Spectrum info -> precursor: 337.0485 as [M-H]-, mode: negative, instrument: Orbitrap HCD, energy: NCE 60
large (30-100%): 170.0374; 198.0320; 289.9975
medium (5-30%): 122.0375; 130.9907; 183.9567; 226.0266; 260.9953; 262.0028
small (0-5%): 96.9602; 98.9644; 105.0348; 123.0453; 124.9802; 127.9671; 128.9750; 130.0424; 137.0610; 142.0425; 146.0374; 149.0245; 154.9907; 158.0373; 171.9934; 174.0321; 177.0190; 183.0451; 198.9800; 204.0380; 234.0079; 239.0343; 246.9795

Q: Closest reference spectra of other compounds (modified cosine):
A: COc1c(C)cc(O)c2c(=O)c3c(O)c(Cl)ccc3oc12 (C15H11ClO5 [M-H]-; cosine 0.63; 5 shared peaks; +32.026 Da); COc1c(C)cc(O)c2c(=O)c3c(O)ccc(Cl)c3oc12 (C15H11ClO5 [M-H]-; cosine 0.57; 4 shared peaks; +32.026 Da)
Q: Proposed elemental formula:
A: C16H15ClO6
Q: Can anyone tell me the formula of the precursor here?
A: C16H14ClO6-
Q: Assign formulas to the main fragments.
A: 289.9975 C14H7ClO5-; 262.0028 C13H7ClO4-; 183.9567 C7HClO4-
Q: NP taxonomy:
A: Polyketides / Phloroglucinols
Q: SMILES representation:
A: COc1cc(O)c(C(=O)c2c(C)cc(O)cc2OC)c(O)c1Cl
Q: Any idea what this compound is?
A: Griseophenone B
